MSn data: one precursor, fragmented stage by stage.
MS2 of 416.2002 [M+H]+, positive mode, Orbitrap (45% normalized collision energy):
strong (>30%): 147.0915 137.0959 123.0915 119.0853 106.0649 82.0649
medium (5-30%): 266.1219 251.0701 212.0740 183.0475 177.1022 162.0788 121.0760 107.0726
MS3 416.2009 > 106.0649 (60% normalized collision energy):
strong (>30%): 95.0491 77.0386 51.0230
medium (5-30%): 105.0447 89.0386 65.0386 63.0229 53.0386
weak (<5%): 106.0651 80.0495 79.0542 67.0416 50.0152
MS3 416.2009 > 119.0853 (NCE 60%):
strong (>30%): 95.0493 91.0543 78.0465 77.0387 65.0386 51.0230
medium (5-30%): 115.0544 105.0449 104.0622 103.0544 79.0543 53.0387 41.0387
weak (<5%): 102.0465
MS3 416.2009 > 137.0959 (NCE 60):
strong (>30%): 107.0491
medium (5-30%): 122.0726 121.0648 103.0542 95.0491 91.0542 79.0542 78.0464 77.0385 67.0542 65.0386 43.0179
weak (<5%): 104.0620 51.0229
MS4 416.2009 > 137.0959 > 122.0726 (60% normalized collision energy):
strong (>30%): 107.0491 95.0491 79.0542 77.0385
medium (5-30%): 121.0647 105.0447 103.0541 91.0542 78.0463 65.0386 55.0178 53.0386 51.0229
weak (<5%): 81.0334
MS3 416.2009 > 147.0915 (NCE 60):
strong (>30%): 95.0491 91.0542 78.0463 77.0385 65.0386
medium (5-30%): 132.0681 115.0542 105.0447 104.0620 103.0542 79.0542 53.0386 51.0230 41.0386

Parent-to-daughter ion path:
C22H30N3O3S+ -(C15H22N2O3S)-> C7H8N+
C22H30N3O3S+ -(C13H19N3O3S)-> C9H11+
C22H30N3O3S+ -(C13H19NO3S)-> C9H11N2+
Formula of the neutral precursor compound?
C22H29N3O3S
Please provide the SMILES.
Cc1cc(C)c(S(=O)(=O)N2CCC(C(=O)NCc3ccc(C)nc3)CC2)c(C)c1
